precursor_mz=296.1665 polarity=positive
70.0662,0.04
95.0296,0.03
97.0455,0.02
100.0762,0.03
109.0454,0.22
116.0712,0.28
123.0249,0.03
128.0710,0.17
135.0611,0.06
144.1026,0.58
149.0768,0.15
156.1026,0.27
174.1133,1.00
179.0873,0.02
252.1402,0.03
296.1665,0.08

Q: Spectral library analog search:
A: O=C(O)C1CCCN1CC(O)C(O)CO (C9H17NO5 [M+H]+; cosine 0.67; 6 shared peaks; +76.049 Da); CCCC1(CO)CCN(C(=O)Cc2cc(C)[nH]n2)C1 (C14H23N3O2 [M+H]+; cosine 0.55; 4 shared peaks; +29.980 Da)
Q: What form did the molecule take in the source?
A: [M+H]+
Q: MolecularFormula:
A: C16H22FNO3
Q: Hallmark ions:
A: 109.0454 = fluorobenzyl
Q: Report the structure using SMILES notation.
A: O(CC)C(=O)CN(C)C1CCOC(c2ccc(F)cc2)C1
Q: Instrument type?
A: Bruker timsTOF Pro 2
Q: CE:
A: 20/40/60 eV combined
Q: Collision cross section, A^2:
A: 170.9
